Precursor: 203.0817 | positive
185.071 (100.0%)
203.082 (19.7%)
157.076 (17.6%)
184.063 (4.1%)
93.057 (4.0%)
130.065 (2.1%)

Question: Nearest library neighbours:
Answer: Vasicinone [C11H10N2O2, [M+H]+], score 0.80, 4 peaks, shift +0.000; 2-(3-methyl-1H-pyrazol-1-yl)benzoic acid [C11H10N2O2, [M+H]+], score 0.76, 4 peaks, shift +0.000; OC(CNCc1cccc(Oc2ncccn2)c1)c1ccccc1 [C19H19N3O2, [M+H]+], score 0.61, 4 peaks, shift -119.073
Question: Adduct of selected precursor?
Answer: [M+H]+
Question: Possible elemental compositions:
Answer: C11H10N2O2 (+1.0 ppm), C6H13F3N2S (-3.6 ppm), C8H14ClF3 (+4.0 ppm), C8H11FN2O3 (-4.7 ppm)
Question: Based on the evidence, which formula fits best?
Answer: C11H10N2O2
Question: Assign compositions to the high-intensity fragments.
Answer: 185.071 C11H9N2O+; 184.063 C11H8N2O+; 157.076 C10H9N2+
Question: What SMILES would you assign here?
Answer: c1cnccc1Cn1cccc1C(=O)O
Question: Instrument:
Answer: Orbitrap ID-X
Question: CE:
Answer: NCE 30%
